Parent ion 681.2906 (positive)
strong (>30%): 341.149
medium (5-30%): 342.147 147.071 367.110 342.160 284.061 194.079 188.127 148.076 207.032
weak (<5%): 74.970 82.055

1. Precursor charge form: [2M+H]+
2. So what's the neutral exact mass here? 340.1423
3. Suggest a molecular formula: C19H20N2O4
4. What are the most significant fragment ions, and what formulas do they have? 341.149 C19H21N2O4+, 148.076 C9H10NO+
5. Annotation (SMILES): Cc1cc(C(=O)O)cc(C(=O)N(C)C2CCOC2c2cccnc2)c1
6. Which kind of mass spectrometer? Bruker timsTOF Pro 2
7. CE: 20/40/60 eV combined
8. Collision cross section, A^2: 241.5
